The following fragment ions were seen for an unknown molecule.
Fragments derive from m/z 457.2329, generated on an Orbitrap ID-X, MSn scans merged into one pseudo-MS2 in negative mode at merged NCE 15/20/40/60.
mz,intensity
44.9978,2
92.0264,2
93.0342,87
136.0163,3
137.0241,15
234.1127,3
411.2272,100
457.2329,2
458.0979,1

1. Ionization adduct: [M+HCOO]-
2. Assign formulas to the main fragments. 411.2272 C24H31N2O4-, 137.0241 C7H5O3-, 93.0342 C6H5O-
3. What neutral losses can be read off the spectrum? CH2O2 (formic acid from the adduct) to 411.2272
4. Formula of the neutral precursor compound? C24H32N2O4
5. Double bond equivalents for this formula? 10
6. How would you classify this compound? Benzoic acids and derivatives
7. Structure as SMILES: O=C(NC1CCC(Oc2ccc(C(=O)O)cc2)CC1)NC12CC3CC(CC(C3)C1)C2
8. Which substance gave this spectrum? trans-AUCB
